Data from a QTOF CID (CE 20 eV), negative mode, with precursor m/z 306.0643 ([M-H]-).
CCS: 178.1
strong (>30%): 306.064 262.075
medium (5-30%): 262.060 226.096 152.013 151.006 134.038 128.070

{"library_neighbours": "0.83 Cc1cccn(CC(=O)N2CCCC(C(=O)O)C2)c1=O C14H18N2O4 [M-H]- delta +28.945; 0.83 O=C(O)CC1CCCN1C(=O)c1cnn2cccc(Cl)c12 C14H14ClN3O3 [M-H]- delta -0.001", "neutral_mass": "307.0724", "candidate_formulas": "C10H12F3N5OS (+0.4 ppm), C14H14ClN3O3 (-2.6 ppm), C9H16F3NO5S (+4.7 ppm); 58 CHNOPSFCl formulas within 10 ppm", "formula": "C14H14ClN3O3", "smiles": "O=C(O)C1CCCN(C(=O)c2cnn3cccc(Cl)c23)C1"}
